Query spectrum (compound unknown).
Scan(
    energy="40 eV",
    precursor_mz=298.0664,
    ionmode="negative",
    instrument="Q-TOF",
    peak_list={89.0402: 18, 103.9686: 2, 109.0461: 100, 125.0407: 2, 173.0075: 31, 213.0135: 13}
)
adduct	[M-H]-
neutral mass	299.0740
precursor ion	C12H13FN3O3S-
formula	C12H14FN3O3S
rdbe	7
smiles	Cc1c(F)cccc1S(=O)(=O)Nc1noc(C(C)C)n1
